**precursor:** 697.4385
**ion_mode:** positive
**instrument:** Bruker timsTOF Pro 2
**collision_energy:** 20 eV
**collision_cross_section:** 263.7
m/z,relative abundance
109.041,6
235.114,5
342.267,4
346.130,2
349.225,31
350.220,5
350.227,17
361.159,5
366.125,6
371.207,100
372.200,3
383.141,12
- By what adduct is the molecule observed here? [2M+H]+
- Formula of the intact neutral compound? C18H28N4O3
- What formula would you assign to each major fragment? 349.225 C18H29N4O3+; 109.041 C5H5N2O+
- Structural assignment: Cn1cc(C(=O)NC2CCN(C(=O)OCC3CCCCC3)CC2)cn1
- What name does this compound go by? cyclohexylmethyl 4-(1-methyl-1H-pyrazole-4-amido)piperidine-1-carboxylate
